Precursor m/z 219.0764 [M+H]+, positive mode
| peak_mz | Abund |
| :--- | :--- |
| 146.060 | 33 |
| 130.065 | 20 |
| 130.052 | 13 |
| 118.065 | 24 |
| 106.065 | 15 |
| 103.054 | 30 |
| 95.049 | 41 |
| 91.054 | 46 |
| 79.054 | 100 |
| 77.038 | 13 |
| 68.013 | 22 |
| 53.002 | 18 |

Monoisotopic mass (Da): 218.0691. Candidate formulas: C11H10N2O3 (-0.1 ppm), C9H12F2N2S (+0.9 ppm), C6H11ClN6O (+3.8 ppm), C6H13F3N2OS (-4.3 ppm); 6 CHNOPSFCl formulas within 5 ppm. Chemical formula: C11H10N2O3. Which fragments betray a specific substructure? 77.038 = phenyl. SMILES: Cc1ccc(-n2[nH]c(C(=O)O)cc2=O)cc1. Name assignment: 1-(4-methylphenyl)-5-oxo-2,5-dihydro-1H-pyrazole-3-carboxylic acid. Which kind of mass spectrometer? Orbitrap ID-X. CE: 60% (normalized).
